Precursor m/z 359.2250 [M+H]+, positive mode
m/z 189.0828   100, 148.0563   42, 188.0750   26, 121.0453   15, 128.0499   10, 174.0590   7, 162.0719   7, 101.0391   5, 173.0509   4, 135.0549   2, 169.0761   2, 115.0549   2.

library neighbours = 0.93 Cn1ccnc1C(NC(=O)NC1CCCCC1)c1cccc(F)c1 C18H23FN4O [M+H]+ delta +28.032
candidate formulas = C18H32FN2O2P (-2.3 ppm), C20H27FN4O (+2.3 ppm), C23H26N4 (+5.5 ppm), C16H33ClF2N2O2 (-6.0 ppm); 34 CHNOPSFCl formulas within 10 ppm
formula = C20H27FN4O
fragments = 189.0828 C11H10FN2+; 188.0750 C11H9FN2+; 174.0590 C10H7FN2+; 173.0509 C10H6FN2+
rdbe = 9
groups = urea, benzene ring, imidazole, aryl fluoride, long alkyl chain
smiles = Cn1ccnc1C(NC(=O)NC1CCCCCCC1)c1cccc(F)c1
instrument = Bruker timsTOF Pro 2
collision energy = 60 eV
ccs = 192.7
